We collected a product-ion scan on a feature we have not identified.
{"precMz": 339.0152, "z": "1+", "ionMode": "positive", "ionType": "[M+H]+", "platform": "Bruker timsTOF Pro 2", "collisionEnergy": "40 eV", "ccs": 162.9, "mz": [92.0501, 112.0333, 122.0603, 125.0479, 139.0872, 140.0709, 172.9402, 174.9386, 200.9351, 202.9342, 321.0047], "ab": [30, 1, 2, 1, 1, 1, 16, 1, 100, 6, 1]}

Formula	C14H12BrFN2O2
Smiles	COc1ccc(C)nc1NC(=O)c1cc(F)ccc1Br
